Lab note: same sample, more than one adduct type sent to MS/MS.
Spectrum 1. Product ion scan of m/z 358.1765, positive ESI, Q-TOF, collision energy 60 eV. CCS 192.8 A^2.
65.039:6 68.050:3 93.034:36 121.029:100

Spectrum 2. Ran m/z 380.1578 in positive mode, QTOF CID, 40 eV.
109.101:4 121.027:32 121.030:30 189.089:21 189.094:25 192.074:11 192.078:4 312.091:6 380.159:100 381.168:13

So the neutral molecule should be 357.1692 from 358.1765 as [M+H]+, 357.1686 from 380.1578 as [M+Na]+.
1. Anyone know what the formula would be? C19H23N3O4
2. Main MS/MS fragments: from the [M+Na]+ precursor, 189.094 C12H13O2+; 121.030 C7H5O2+; 121.027 C5H6NaO2+
3. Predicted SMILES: Cc1nnc(C2CC(O)CN2C(=O)c2ccc(OC3CCCC3)cc2)o1
